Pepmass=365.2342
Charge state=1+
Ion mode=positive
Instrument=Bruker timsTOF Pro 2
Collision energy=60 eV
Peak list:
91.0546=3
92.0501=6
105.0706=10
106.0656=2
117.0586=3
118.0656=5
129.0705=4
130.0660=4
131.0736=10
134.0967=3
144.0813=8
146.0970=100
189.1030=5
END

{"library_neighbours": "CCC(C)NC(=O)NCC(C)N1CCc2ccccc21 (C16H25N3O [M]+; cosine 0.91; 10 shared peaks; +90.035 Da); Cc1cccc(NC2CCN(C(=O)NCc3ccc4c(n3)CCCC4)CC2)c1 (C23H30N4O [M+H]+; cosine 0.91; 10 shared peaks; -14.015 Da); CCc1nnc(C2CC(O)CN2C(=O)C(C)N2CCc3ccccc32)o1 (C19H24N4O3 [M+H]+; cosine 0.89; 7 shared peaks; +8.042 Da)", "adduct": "[M+H]+", "formula": "C22H28N4O", "smiles": "O=C(NCc1ccc2c(n1)CCCC2)N1CCC(Cc2cccnc2)CC1", "name": "4-[(pyridin-3-yl)methyl]-N-[(5,6,7,8-tetrahydroquinolin-2-yl)methyl]piperidine-1-carboxamide"}
